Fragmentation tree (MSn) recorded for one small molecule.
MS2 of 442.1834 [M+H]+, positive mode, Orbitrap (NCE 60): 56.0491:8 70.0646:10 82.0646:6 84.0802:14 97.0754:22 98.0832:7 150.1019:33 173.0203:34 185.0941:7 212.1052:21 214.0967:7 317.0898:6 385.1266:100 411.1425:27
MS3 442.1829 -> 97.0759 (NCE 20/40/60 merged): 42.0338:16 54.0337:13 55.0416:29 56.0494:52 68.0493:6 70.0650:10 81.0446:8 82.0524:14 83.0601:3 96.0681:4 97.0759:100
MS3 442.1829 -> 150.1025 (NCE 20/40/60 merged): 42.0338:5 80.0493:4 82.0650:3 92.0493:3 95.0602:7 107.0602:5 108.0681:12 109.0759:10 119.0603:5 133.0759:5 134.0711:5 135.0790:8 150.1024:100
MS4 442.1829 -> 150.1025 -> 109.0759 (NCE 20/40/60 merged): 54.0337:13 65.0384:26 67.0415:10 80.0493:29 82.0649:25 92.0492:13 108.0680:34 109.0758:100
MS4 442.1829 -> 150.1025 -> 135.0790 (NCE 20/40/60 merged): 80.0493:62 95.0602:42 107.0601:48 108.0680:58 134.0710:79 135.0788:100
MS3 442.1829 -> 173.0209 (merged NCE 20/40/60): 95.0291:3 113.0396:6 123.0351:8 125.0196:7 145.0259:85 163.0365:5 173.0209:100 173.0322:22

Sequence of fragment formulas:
C23H23F3N5O+ -(C18H14F3N3O)-> C5H9N2+
C23H23F3N5O+ -(C15H11F3N2O)-> C8H12N3+ -(C2H3N)-> C6H9N2+
C23H23F3N5O+ -(C15H11F3N2O)-> C8H12N3+ -(CH3)-> C7H9N3+
C23H23F3N5O+ -(C15H19N5)-> C8H4F3O+
Question: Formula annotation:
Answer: C23H22F3N5O
Question: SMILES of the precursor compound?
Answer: CN1CCN(c2ccc(-c3cccc(NC(=O)c4ccc(C(F)(F)F)cc4)c3)nn2)CC1
